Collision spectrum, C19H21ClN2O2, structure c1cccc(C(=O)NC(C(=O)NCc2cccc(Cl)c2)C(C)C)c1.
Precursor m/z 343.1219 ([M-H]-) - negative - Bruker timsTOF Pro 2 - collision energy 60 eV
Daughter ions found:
77.0402 100
97.0030 100
116.0499 93
120.0443 77
115.0426 52
160.0389 47
83.0504 44
132.0457 42
281.0507 27
185.0714 21
68.0494 13
195.0351 12
102.0369 11
138.0100 10
160.0748 10
CCS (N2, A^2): 185.0
